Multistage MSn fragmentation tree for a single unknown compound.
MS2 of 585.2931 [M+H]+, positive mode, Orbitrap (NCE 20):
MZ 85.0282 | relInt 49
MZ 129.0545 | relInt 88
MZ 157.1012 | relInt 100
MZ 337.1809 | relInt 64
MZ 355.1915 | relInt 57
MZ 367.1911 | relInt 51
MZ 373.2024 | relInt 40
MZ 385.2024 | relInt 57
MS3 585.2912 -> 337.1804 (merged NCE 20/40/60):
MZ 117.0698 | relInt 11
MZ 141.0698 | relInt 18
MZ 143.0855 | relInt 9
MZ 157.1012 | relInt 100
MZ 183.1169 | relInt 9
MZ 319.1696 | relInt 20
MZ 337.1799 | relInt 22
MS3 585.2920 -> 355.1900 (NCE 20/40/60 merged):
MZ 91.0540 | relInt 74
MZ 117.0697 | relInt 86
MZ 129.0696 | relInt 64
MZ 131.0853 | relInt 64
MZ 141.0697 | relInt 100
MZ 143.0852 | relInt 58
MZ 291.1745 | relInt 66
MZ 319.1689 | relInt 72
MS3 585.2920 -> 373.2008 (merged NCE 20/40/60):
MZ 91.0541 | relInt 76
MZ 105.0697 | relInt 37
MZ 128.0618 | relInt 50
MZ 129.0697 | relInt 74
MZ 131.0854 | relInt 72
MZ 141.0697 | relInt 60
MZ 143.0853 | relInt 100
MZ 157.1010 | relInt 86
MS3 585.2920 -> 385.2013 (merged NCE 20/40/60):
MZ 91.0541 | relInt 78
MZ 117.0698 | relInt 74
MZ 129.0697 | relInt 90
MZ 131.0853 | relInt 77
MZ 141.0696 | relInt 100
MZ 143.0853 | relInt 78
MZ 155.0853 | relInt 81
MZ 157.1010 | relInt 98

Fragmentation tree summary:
C29H45O12+ -(C7H18O8)-> C22H27O4+
C29H45O12+ -(C7H16O7)-> C22H29O5+
C29H45O12+ -(C6H16O7)-> C23H29O5+
Formula: C29H44O12. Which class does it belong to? Steroids and steroid derivatives / Steroid lactones. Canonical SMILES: OC1C(C)OC(OC2CC(O)C3(CO)C4C(O)CC5(C)C(C6=CC(=O)OC6)CCC5(O)C4CCC3(O)C2)C(O)C1O. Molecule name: ouabain. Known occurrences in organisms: Strophanthus kombe, Strophanthus gratus and 2 more.
